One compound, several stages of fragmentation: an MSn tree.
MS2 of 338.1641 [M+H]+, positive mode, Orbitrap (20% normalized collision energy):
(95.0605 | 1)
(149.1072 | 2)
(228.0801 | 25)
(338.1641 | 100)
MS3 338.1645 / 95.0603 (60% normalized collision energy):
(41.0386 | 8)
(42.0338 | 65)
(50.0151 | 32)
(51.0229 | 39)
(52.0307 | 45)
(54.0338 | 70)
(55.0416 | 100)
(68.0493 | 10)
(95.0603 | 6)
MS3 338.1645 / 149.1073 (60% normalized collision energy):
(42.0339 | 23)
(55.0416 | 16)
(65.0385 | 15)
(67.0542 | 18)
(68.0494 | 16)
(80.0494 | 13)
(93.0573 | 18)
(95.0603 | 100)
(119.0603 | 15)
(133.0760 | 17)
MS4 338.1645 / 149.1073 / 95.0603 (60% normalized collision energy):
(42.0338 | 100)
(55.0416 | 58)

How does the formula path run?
C15H24N5O2S+, minus C10H17N3O2S gives C5H7N2+
C15H24N5O2S+, minus C6H11N3O2S gives C9H13N2+, minus C4H6 gives C5H7N2+
Formula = C15H23N5O2S
Smiles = CCn1cc(S(=O)(=O)N2CCCC(c3ccn(C)n3)C2)nc1C
